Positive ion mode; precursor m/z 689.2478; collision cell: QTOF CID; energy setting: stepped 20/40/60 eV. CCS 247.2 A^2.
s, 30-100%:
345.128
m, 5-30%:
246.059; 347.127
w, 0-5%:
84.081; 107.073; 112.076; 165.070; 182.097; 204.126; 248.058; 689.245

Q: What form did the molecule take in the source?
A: [2M+H]+
Q: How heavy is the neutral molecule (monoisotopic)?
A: 344.1195
Q: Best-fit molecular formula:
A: C18H20N2O3S
Q: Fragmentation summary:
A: 246.059 C13H12NO2S+
Q: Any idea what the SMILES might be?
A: O=C1CCCCN1Cc1cccc(NS(=O)(=O)c2ccccc2)c1
